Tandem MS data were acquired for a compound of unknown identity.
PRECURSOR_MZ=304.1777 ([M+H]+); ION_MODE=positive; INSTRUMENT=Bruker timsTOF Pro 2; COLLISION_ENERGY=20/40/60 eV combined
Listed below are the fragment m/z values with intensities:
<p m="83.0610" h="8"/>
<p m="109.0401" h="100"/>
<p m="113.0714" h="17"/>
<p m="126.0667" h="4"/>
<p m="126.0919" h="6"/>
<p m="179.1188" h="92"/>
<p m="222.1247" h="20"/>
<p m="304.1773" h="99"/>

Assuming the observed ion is [M+H]+, M is 304.1777 - 1.0073 = 303.1704 Da.
Elemental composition C15H21N5O2 (+3.0 ppm, RDBE 8), picked from 15 formulas within 10 ppm.
Key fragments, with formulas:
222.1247 C11H16N3O2+, loss of C4H6N2
179.1188 C10H15N2O+, loss of C5H7N3O
113.0714 C5H9N2O+, loss of C10H13N3O
109.0401 C5H5N2O+, loss of C10H17N3O
83.0610 C4H7N2+, loss of C11H15N3O2
Candidate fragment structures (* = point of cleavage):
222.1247 *C(=O)NC1CCC(Cc2nnc(CC)o2)C1
179.1188 *C1CCC(Cc2nnc(CC)o2)C1
113.0714 *Cc1nnc(CC)o1
109.0401 *C(=O)c1ccnn1C
Final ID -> CCc1nnc(CC2CCC(NC(=O)c3ccnn3C)C2)o1 | C15H21N5O2
